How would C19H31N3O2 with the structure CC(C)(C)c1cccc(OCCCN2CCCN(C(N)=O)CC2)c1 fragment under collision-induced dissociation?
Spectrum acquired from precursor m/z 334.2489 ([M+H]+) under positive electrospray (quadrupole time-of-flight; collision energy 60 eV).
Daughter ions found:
n | Product m/z | Abund | Ion
1 | 70.0655 | 223 | C4H8N+
2 | 72.0811 | 357 | C4H10N+
3 | 82.0662 | 297 | C5H8N+
4 | 84.0811 | 1000 | C5H10N+
5 | 91.0543 | 328 | C7H7+
6 | 98.0842 | 217 | C5H10N2+
7 | 98.0972 | 169 | C6H12N+
8 | 105.0708 | 433 | C8H9+
9 | 107.0495 | 317 | C7H7O+
10 | 113.0716 | 255 | C5H9N2O+
11 | 113.1079 | 828 | C6H13N2+
12 | 133.1021 | 416 | C10H13+
Ion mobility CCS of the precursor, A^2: 182.5
